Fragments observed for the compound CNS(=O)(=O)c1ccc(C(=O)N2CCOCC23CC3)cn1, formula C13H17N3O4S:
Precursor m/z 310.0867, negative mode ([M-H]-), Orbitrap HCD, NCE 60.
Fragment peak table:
# MZ, rel. int. (%)
41.9981, 96
57.0340, 12
66.0343, 26
84.0449, 83
106.0532, 23
107.0611, 32
121.0402, 9
131.0482, 12
132.0561, 52
135.0558, 20
146.0717, 100
162.0665, 9
